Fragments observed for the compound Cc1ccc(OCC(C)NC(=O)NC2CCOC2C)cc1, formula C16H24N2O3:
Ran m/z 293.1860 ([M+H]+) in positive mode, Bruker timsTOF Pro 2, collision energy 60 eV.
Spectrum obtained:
+++ above 30% of base peak: 77.0387 [C6H5+] 91.0543 [C7H7+] 121.0652 [C8H9O+]
++ 5-30%: 65.0385 [C5H5+] 79.0544 [C6H7+] 84.0808 [C5H10N+] 93.0695 [C7H9+] 99.0556 [C4H7N2O+] 103.0542 [C8H7+] 107.0494 [C7H7O+] 109.0647 [C7H9O+]
+ below 5%: 72.0807 [C4H10N+] 101.0709 [C4H9N2O+] 102.0918 [C5H12NO+] 115.0549 [C9H7+] 116.0616 [C9H8+]
